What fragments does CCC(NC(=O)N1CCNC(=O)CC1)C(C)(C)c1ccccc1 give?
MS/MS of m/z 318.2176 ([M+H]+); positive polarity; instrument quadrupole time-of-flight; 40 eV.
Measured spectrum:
141.066 <3> 119.086 <5> 115.087 <33> 105.071 <72> 103.055 <4> 99.057 <18> 98.062 <8> 91.055 <9> 87.056 <4> 86.061 <100> 79.055 <3> 73.077 <13>
CCS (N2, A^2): 255.4
